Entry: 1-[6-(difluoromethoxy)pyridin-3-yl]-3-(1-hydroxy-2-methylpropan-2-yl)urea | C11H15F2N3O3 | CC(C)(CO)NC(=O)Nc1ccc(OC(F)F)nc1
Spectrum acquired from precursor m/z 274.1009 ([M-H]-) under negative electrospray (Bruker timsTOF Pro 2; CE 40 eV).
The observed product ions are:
peak 91.030 / 13 <C5H3N2->
peak 108.034 / 38
peak 109.041 / 14 <C5H5N2O->
peak 119.026 / 13
peak 159.039 / 100 <C6H5F2N2O->
CCS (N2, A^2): 171.2
